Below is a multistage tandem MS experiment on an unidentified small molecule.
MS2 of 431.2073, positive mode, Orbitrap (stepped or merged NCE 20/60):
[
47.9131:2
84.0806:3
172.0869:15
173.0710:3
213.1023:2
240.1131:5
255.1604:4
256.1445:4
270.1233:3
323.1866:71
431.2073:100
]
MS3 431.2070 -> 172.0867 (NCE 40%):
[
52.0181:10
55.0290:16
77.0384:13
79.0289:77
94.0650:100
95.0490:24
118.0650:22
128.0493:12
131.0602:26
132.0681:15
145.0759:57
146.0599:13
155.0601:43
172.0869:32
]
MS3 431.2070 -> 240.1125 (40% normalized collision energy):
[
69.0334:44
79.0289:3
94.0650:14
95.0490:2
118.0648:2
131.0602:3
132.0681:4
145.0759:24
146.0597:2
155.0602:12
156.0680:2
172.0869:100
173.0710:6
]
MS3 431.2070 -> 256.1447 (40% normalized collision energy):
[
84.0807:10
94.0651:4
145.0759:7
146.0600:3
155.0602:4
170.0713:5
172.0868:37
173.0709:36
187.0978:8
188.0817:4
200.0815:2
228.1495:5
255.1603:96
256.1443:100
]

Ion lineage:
C25H27N4O3+ -(C15H17NO3)-> C10H10N3+
C25H27N4O3+ -(C11H13NO2)-> C14H14N3O+
Question: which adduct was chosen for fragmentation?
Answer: [M+H]+
Question: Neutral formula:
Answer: C25H26N4O3
Question: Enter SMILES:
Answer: CC1Oc2ccccc2OC1C(=O)Nc1ccc(-c2ccc(N3CCCCC3)nn2)cc1
